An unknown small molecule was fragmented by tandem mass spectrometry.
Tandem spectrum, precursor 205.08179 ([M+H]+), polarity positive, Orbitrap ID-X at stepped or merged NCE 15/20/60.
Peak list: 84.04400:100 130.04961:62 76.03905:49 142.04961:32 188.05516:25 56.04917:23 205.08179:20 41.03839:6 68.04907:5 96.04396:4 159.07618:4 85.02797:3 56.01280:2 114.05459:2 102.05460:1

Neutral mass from [M+H]+: 205.08179 - 1.0073 = 204.0745 Da.
Within 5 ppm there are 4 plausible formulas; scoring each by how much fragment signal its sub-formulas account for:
C7H12N2O5 -0.5 ppm, 100%
C13H10F2 -2.7 ppm, 2%
C10H17ClS +2.8 ppm, 2%
C8H16N2S2 -4.8 ppm, 11%
Peak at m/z 84.04400: consistent with C4H6NO+ from C7H12N2O5, impossible for C8H16N2S2.
The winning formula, C7H12N2O5, shows a -0.5 ppm deviation and RDBE 3.
The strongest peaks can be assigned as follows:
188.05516 C7H10NO5+, loss of ammonia (H3N)
142.04961 C6H8NO3+, loss of CH5NO2
130.04961 C5H8NO3+, loss of glycine (C2H5NO2)
84.04400 C4H6NO+, loss of C3H7NO4
76.03905 C2H6NO2+, loss of pyroglutamic acid (C5H7NO3)
Fragments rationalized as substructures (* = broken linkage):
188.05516 *C(CCC(=O)NCC(=O)O)C(=O)O
Which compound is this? gamma-Glu-Gly, C7H12N2O5, SMILES NC(CCC(=O)NCC(=O)O)C(=O)O.
How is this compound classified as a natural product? Amino acids and Peptides / Small peptides
